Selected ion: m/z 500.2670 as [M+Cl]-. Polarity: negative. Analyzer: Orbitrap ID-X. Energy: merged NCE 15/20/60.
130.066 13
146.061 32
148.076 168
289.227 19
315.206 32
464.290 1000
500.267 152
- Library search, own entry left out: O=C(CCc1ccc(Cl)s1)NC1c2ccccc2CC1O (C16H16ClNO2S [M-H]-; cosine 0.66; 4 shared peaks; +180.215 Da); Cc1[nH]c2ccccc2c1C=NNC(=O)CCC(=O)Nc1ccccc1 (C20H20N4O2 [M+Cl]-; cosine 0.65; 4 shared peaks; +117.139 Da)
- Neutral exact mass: 465.2991
- Formula: C28H39N3O3
- Which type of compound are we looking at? Piperidines / Phenylpiperidines
- Which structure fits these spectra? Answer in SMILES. CC(C)C(CN1CCC(C)(c2cccc(O)c2)C(C)C1)NC(=O)C1Cc2ccc(O)cc2CN1
- Identified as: JDTic
